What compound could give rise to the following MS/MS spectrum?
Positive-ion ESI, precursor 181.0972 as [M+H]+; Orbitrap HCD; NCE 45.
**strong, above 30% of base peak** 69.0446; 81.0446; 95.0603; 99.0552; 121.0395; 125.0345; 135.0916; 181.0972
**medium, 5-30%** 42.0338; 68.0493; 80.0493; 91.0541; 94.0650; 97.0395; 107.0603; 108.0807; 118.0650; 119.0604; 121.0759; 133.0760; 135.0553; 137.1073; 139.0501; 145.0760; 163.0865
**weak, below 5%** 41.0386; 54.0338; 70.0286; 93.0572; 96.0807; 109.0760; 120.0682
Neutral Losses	CH2O2 (formic acid (or H2O + CO)) to 135.0916
Formula	C9H12N2O2
Name	5-methyl-4H,5H,6H,7H-pyrazolo[1,5-a]pyridine-3-carboxylic acid
Smiles	CC1CCn2ncc(C(=O)O)c2C1
